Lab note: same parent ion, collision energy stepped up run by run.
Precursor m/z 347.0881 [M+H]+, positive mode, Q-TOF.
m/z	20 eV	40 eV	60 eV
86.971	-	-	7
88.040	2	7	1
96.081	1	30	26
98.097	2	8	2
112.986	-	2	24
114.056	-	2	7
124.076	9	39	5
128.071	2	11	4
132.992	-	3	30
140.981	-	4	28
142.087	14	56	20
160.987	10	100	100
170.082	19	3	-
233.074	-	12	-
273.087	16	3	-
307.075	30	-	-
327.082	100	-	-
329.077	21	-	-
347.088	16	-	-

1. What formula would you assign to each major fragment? 329.077 C14H15F2N2O3S+; 327.082 C14H16FN2O4S+; 307.075 C14H15N2O4S+; 233.074 C12H13N2OS+; 142.087 C7H12NO2+; 140.981 C6H2FOS+; 128.071 C6H10NO2+; 124.076 C7H10NO+
2. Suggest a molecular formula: C14H16F2N2O4S
3. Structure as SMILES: O=C(O)CN1CCCCC(NC(=O)c2cscc2C(F)F)C1=O
4. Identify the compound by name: 2-{3-[4-(difluoromethyl)thiophene-3-amido]-2-oxoazepan-1-yl}acetic acid
